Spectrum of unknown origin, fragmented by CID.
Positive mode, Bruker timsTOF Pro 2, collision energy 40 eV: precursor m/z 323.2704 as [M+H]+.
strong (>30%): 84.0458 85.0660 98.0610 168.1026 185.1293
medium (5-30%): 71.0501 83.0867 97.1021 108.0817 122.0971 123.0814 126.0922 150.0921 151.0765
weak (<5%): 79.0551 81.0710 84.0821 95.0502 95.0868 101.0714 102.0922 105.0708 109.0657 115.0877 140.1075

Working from [M+H]+: M = 323.2704 - 1.0073 = 322.2631 Da.
The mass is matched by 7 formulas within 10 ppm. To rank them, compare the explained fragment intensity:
C19H34N2O2 +3.4 ppm, 100%
C12H31FN8O +8.2 ppm, 48%
C12H34N8S +1.3 ppm, 33%
C14H35ClN6 +6.1 ppm, 14%
C19H34N2O2 accounts for m/z 151.0765 as C9H11O2+, something the runner-up C12H31FN8O cannot do.
Of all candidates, C19H34N2O2 explains the product ions best (+3.4 ppm, RDBE 4).
Here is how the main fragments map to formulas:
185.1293 C9H17N2O2+, loss of C10H18
168.1026 C9H14NO2+, loss of C10H21N
98.0610 C5H8NO+, loss of C14H27NO
85.0660 C5H9O+, loss of C14H26N2O
84.0458 C4H6NO+, loss of C15H29NO
Substructures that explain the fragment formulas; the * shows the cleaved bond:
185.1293 *NC1CCC(=O)NC1C1CCCO1
168.1026 *C1CCC(=O)NC1C1CCCO1
85.0660 *C(*)C1CCCO1
Identified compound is 5-[(4-cyclohexylbutan-2-yl)amino]-6-(oxolan-2-yl)piperidin-2-one; C19H34N2O2; C1CCCC(CCC(C)NC2CCC(=O)NC2C2CCCO2)C1
